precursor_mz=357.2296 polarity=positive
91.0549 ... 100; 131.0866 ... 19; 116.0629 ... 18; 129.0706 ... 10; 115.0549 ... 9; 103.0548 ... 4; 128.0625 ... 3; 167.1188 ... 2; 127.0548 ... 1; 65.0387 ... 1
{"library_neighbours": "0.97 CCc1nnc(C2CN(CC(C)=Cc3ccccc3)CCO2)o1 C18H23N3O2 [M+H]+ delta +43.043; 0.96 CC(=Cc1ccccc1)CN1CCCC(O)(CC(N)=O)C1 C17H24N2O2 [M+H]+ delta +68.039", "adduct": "[M+H]+", "neutral_mass": "356.2212", "formula": "C20H28N4O2", "precursor_ion": "C20H29N4O2+", "fragments": "131.0866 C10H11+; 129.0706 C10H9+; 116.0629 C9H8+; 115.0549 C9H7+; 91.0549 C7H7+", "groups": "urea; benzene ring", "smiles": "c1(C(C)(C)NC(=O)NC(c2ccccc2)C2CC2)noc(C(C)(C)C)n1", "instrument": "Bruker timsTOF Pro 2", "collision_energy": "60 eV", "ccs": "189.1"}
